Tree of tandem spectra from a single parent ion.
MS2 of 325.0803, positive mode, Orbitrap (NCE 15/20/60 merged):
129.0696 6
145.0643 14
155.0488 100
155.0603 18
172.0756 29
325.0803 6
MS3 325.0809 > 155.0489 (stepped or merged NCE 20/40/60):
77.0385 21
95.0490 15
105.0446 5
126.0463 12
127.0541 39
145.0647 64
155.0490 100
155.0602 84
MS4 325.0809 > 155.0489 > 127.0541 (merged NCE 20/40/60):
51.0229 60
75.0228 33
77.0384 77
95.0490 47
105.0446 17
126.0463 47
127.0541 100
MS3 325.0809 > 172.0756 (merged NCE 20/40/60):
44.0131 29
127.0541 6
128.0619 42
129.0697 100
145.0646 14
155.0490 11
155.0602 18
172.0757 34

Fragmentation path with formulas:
C18H14FN2OS+ -(C7H7FN2S)-> C11H7O+ -(CO)-> C10H7+
C18H14FN2OS+ -(C7H4FNS)-> C11H10NO+
- Precursor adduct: [M+H]+
- Based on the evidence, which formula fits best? C18H13FN2OS
- Which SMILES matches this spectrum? S=C(NC(=O)c1ccc2ccccc2c1)Nc1ccccc1F
